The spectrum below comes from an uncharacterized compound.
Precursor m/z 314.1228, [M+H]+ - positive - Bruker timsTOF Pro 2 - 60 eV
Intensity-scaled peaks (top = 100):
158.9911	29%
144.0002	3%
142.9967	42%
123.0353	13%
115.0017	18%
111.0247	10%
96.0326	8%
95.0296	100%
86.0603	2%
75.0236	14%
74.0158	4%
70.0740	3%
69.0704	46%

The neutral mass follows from [M+H]+ as 314.1228 - 1.0073 = 313.1155 Da.
formula_candidates=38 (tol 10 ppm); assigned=C15H20FNO3S; error=+2.3 ppm; rdbe=6
Peak-by-peak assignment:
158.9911 C6H4FO2S+, loss of C9H17NO
142.9967 C6H4FOS+, loss of C9H17NO2
123.0353 C3H9NO2S+, loss of C12H12FO
115.0017 C5H4FS+, loss of C10H17NO3
95.0296 C6H4F+, loss of C9H17NO3S
69.0704 C5H9+, loss of C10H12FNO3S
The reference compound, O=C(NCCCS(=O)(=O)c1ccccc1F)C1CCCC1, has the formula C15H20FNO3S.
